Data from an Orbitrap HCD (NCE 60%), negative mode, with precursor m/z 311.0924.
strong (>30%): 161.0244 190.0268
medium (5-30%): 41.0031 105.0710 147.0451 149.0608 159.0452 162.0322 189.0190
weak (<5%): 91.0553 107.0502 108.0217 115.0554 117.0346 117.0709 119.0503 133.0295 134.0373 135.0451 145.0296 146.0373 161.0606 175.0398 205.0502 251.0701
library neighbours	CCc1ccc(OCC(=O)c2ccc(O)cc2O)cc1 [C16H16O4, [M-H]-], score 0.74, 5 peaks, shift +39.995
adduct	[M-H]-
formula	C18H16O5
fragments	190.0268 C10H6O4-, 189.0190 C10H5O4-, 161.0244 C9H5O3-, 149.0608 C9H9O2-, 147.0451 C9H7O2-
name	Puerol B
smiles	COc1ccc(C2=CC(=O)OC2Cc2ccc(O)cc2)c(O)c1
